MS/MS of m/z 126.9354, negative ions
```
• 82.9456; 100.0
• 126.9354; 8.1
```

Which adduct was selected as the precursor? [M-H]-. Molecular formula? C2H2Cl2O2. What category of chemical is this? Alpha-halocarboxylic acids and derivatives. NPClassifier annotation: Fatty acids / Fatty Acids and Conjugates / Dicarboxylic acids. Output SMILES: O=C(O)C(Cl)Cl. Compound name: Dichloroacetic acid. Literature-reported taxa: Asparagopsis taxiformis. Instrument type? Orbitrap ID-X. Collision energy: NCE 15/20/60 merged.
